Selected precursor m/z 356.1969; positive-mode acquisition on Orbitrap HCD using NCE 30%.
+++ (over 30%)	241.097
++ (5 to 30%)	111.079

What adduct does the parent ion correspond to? [M+H]+
Candidate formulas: C20H25N3O3 (+0.1 ppm), C12H29N5O5S (+1.9 ppm), C14H31Cl2N5O (-2.7 ppm); 20 CHNOPSFCl formulas within 5 ppm
Top-ranked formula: C20H25N3O3
Predicted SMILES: c1(C)cccc(Oc2ccc(NC(=O)NC3(C)CCOCC3)cn2)c1C
